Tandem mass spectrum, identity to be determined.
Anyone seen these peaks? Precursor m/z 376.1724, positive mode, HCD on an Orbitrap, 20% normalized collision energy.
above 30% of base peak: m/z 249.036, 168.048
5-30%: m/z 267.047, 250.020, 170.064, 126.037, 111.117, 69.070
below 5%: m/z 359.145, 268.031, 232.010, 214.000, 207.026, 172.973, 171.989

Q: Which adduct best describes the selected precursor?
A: [M+NH4]+
Q: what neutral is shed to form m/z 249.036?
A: C8H17N
Q: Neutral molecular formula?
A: C16H26N2O3S2
Q: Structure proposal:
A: CC(=O)NCCc1ccc(S(=O)(=O)NC2CCCCCCC2)s1
